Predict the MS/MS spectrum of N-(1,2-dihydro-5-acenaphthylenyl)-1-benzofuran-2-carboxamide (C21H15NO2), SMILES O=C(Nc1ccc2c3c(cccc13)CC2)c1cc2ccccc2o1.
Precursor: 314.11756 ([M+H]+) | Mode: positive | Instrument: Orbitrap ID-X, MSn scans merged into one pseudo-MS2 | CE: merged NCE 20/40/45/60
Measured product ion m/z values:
(314.11724,100) C21H16NO2+|(89.03840,99) C7H5+|(145.02817,97) C9H5O2+|(168.08068,54) C12H10N+|(141.06970,29) C11H9+|(115.05406,21)|
(63.02282,19)|(171.08029,15)
